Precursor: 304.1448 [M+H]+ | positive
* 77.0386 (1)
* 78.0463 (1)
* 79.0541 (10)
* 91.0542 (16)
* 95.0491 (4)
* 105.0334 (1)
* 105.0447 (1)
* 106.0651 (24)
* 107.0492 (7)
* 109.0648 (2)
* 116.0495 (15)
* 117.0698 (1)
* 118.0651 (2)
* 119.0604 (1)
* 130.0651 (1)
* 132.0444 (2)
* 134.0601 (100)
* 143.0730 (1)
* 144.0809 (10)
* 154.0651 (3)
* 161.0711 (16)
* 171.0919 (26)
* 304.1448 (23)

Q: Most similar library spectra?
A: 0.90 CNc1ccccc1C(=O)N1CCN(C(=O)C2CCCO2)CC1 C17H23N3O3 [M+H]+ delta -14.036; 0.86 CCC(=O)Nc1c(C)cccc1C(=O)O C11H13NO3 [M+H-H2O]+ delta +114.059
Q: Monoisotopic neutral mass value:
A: 303.1372
Q: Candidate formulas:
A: C13H22ClF4N (-0.5 ppm), C19H17N3O (+1.2 ppm), C11H21N5O3S (+3.3 ppm), C17H22NO2P (-4.3 ppm); 15 CHNOPSFCl formulas within 5 ppm
Q: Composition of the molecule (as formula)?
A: C19H17N3O
Q: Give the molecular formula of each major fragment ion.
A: 171.0919 C11H11N2+; 134.0601 C8H8NO+; 106.0651 C7H8N+
Q: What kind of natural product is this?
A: Alkaloids / Anthranilic acid alkaloids / Benzodiazepine alkaloids
Q: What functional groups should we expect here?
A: lactam, aniline nitrogen, benzene ring, indole
Q: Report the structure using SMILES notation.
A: CN1c2ccccc2C(=O)N2CCc3c([nH]c4ccccc34)C21
Q: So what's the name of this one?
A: Evodiamine
Q: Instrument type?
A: Orbitrap ID-X
Q: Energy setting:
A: NCE 20/30/60 merged
